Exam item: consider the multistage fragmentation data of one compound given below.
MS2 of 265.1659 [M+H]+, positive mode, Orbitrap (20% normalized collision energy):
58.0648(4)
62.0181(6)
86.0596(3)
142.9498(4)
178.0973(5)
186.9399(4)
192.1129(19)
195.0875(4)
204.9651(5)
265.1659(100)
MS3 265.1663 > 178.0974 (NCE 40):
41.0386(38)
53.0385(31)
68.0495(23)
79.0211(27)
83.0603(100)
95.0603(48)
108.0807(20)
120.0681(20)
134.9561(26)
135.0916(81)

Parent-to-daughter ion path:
C13H21N4O2+ -(C4H9NO)-> C9H12N3O+
- Neutral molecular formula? C13H20N4O2
- Annotated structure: CN(C)C(=O)Cn1cc(NC(=O)C2CC2(C)C)cn1
